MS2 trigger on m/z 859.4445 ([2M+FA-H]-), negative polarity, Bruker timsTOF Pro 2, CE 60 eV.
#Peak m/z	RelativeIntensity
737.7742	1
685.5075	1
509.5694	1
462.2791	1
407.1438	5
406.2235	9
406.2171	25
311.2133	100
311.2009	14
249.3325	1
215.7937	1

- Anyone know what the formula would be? C21H33N3O3S
- Determine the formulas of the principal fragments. 406.2171 C21H32N3O3S-; 311.2133 C20H27N2O-
- Structure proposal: c1(CNC(=O)NC2CCC3(CCCCC3)CC2)ccc(CS(=O)(=O)NC)cc1
- So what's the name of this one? 3-({4-[(methylsulfamoyl)methyl]phenyl}methyl)-1-{spiro[5.5]undecan-3-yl}urea
